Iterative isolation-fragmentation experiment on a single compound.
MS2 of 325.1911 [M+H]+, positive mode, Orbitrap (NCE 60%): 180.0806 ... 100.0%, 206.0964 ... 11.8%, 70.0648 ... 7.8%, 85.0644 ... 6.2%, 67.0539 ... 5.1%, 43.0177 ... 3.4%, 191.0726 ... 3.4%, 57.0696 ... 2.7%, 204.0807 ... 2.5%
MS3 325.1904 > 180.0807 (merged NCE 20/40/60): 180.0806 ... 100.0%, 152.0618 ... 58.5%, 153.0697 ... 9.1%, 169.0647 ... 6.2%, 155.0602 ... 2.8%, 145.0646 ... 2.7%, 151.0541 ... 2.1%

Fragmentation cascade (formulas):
C20H25N2O2+ -(C7H15NO2)-> C13H10N+
Question: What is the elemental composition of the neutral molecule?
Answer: C20H24N2O2
Question: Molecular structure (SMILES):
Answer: OC(CNCC1CCCO1)Cn1c2ccccc2c2ccccc21
